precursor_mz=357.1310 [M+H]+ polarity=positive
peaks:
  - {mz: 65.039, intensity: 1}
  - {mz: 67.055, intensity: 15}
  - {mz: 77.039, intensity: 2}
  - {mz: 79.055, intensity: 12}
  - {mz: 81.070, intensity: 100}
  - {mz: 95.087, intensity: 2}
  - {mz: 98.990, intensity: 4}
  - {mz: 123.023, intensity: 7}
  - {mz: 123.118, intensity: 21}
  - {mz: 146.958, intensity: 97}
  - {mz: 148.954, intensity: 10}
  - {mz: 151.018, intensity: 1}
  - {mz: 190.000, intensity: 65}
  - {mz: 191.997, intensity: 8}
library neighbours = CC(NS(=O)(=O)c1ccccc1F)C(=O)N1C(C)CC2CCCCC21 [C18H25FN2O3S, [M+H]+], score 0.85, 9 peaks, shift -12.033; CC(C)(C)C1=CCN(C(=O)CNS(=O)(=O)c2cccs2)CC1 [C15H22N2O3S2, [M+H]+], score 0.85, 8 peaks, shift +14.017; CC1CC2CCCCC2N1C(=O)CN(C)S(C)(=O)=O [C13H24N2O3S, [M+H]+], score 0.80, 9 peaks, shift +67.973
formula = C16H24N2O3S2
fragments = 190.000 C6H8NO2S2+; 146.958 C4H3O2S2+; 123.118 C9H15+; 81.070 C6H9+; 67.055 C5H7+
smiles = CC(NC(=O)CN(C)S(=O)(=O)c1cccs1)C1CC2CCC1C2
instrument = Bruker timsTOF Pro 2
collision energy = 40 eV
ccs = 185.3
